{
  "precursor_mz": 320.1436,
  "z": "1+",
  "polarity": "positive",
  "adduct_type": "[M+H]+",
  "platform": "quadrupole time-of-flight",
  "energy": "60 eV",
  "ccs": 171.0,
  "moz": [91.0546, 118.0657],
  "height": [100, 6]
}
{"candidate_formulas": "C10H20F3N3O5 (+2.6 ppm), C16H21N3O2S (+2.7 ppm), C13H20ClF2N5 (-3.8 ppm), C12H21N3O7 (-5.1 ppm); 43 CHNOPSFCl formulas within 10 ppm", "formula": "C16H21N3O2S", "precursor_ion": "C16H22N3O2S+", "fragments": "118.0657 C8H8N+; 91.0546 C7H7+", "smiles": "CC1CC(S(=O)(=O)NCc2ccc(Cn3cccn3)cc2)C1"}
